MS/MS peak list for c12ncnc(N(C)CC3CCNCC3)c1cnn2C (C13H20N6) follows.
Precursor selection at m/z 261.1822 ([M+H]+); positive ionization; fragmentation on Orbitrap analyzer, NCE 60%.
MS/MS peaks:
44.049	4	C2H6N+
56.049	4	C3H6N+
69.069	7	C5H9+
70.065	3	C4H8N+
98.096	100	C6H12N+
164.093	7	C7H10N5+
176.093	3	C8H10N5+
